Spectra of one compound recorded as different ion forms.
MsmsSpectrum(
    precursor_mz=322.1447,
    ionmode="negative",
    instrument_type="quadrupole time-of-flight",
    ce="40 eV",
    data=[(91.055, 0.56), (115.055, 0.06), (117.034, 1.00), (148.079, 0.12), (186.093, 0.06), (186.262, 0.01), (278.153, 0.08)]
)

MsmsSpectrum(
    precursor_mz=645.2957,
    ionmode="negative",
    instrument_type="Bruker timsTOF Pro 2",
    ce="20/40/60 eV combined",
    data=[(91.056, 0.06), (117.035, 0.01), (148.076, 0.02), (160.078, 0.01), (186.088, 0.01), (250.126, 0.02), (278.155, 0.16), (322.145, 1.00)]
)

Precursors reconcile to 323.1520 from 322.1447 as [M-H]-, 323.1515 from 645.2957 as [2M-H]-.
- Molecular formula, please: C20H21NO3
- Peak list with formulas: from the [2M-H]- precursor, 322.145 C20H20NO3-; 278.155 C19H20NO-; 91.056 C7H7-
- Which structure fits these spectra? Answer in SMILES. O=C(O)c1cccc(CC(=O)N2CCC(Cc3ccccc3)C2)c1
